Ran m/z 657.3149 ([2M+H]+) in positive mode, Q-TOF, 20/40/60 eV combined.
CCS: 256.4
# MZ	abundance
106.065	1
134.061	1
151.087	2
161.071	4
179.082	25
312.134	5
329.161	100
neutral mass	328.1535
formula	C17H20N4O3
smiles	CC(=O)Nc1cccc(NC(=O)c2ncoc2C2CCNCC2)c1
